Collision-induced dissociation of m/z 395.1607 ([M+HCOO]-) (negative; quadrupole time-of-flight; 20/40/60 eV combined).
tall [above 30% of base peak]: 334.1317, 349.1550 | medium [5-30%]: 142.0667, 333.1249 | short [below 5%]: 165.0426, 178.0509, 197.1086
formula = C21H22N2O3
rdbe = 12
smiles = C1CN(C(=O)c2cc(O)ccc2OC)CCC1c1c[nH]c2ccccc12
